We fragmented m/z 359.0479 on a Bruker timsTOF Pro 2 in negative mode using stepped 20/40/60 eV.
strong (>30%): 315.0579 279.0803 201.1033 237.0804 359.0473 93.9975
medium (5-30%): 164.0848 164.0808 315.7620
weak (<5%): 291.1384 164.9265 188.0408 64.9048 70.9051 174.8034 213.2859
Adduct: [M-H]-
Neutral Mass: 360.0547
Precursor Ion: C14H16ClN2O5S-
Formula: C14H17ClN2O5S
Rdbe: 7
Smiles: CS(=O)(=O)N1CCC(C(=O)Nc2ccc(Cl)c(C(=O)O)c2)CC1
